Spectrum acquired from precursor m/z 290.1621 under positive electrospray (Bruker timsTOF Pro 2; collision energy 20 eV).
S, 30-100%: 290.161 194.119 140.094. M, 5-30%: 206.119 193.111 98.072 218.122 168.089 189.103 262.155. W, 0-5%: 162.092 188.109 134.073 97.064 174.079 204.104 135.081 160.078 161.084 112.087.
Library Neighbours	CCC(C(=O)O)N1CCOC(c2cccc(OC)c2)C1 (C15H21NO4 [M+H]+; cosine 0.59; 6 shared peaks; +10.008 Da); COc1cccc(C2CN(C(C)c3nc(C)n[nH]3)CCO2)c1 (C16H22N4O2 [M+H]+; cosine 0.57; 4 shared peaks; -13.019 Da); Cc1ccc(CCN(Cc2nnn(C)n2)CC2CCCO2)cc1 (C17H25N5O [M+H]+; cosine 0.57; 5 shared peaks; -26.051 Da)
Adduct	[M+H]+
Formula	C14H19N5O2
Fragments	206.119 C12H16NO2+, 194.119 C11H16NO2+, 188.109 C12H14NO+, 168.089 C6H10N5O+, 162.092 C10H12NO+, 140.094 C5H10N5+
Groups	methoxy, tertiary amine, benzene ring, morpholine
Name	2-(3-methoxyphenyl)-4-[(2-methyl-2H-1,2,3,4-tetrazol-5-yl)methyl]morpholine
Smiles	COc1cccc(C2CN(Cc3nnn(C)n3)CCO2)c1
